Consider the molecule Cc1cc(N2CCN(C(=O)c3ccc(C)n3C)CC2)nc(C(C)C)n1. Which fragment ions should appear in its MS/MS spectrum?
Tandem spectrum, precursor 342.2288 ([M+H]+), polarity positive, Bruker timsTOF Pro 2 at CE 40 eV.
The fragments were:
strong (>30%): 122.061
medium (5-30%): 178.135 191.119 221.177 247.156 342.230
Ion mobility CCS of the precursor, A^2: 193.8
